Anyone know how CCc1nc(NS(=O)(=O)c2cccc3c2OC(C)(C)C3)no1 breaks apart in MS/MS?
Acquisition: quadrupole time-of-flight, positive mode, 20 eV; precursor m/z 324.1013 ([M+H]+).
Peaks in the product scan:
strong (>30%): 211.043
medium (5-30%): 147.081 193.033 119.086
weak (<5%): 146.073 163.076 168.996
Collision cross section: 168.9
